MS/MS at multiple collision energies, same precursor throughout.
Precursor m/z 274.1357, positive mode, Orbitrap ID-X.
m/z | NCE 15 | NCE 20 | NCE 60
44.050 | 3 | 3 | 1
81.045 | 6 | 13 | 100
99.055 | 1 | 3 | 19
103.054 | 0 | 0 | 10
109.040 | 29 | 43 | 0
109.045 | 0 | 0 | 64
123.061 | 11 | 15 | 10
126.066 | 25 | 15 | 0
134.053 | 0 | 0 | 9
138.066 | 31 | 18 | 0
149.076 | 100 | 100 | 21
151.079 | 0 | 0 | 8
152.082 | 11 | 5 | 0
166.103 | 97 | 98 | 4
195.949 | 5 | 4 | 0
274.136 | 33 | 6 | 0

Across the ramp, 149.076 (C10H10F+) is the base peak at the low end and 81.045 (C4H5N2+) at the high end.
- Precursor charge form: [M+H]+
- Which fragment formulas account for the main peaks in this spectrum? 166.103 C10H13FN+, 152.082 C7H10N3O+, 149.076 C10H10F+, 138.066 C6H8N3O+, 126.066 C5H8N3O+, 123.061 C8H8F+, 109.045 C7H6F+, 109.040 C5H5N2O+
- Formula: C15H16FN3O
- Report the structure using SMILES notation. C(=O)(Cc1ccn[nH]1)NC1CC1(C)c1ccc(F)cc1
